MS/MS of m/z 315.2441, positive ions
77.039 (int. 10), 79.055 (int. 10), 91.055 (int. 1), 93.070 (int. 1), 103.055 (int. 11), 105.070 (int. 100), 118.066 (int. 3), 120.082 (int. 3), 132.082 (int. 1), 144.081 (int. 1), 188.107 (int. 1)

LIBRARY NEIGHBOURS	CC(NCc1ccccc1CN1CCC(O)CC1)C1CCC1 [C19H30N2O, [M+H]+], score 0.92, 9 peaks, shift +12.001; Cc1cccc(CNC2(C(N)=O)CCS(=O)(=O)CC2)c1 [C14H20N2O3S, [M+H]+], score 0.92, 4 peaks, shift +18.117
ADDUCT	[M+H]+
CANDIDATE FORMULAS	C20H30N2O (+3.2 ppm), C10H28F2N8O (+4.5 ppm), C17H34N2OS (-7.5 ppm); 8 CHNOPSFCl formulas within 10 ppm
FORMULA	C20H30N2O
PRECURSOR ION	C20H31N2O+
FRAGMENTS	105.070 C8H9+, 103.055 C8H7+, 79.055 C6H7+, 77.039 C6H5+
GROUPS	lactam; secondary amine; benzene ring
SMILES	CC(NCc1ccccc1CN1CCCC1=O)C1CCCCC1
NAME	1-[(2-{[(1-cyclohexylethyl)amino]methyl}phenyl)methyl]pyrrolidin-2-one
INSTRUMENT	Bruker timsTOF Pro 2
COLLISION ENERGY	60 eV
CCS	178.9
